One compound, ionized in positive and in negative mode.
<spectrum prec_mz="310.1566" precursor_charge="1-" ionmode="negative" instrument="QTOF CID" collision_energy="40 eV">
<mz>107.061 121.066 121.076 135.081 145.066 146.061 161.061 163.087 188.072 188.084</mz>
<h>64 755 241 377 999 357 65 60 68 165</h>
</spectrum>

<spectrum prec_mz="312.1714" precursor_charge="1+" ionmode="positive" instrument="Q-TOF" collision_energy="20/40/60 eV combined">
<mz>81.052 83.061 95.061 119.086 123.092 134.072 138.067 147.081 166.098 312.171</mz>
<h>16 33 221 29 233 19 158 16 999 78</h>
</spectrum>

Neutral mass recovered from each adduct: 311.1639 from 310.1566 as [M-H]-; 311.1641 from 312.1714 as [M+H]+.
formula	C18H21N3O2
fragments	from the [M-H]- precursor, 146.061 C9H8NO-; 145.066 C10H9O-; 135.081 C9H11O-; 121.076 C7H9N2-; 121.066 C8H9O-
smiles	O=C(NC1COc2c1ccc(C)c2C)c1cc(C2CC2)nn1C
